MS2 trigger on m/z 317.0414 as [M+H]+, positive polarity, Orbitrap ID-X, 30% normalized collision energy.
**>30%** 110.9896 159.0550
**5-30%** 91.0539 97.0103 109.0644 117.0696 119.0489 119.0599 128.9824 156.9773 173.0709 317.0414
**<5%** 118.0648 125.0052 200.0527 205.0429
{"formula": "C15H12N2O2S2", "smiles": "Cc1cccc(-c2nnc(SCC(=O)c3cccs3)o2)c1"}
